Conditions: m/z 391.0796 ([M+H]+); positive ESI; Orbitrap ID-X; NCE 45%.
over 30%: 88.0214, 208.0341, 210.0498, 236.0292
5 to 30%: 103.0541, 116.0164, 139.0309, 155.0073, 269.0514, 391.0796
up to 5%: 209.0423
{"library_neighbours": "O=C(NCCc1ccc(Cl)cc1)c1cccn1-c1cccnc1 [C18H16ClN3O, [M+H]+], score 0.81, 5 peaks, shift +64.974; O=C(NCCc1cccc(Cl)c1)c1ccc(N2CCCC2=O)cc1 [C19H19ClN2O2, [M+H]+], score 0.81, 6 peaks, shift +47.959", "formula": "C18H16ClFN4OS", "precursor_ion": "C18H17ClFN4OS+", "smiles": "Cc1nc(Nc2ccc(F)cn2)sc1C(=O)NCCc1ccc(Cl)cc1"}
